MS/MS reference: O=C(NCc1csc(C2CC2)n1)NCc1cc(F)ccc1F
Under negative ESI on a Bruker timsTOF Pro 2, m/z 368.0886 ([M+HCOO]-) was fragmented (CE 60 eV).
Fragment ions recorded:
(80.0496,28%)
(93.0131,64%)
(94.0174,49%)
(99.0261,67%)
(113.0202,100%) C6H3F2-
(114.0423,5%)
(124.0255,14%)
(126.0348,26%)
(153.0461,17%)
(153.0506,49%)
(163.0327,29%)
Collision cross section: 190.9
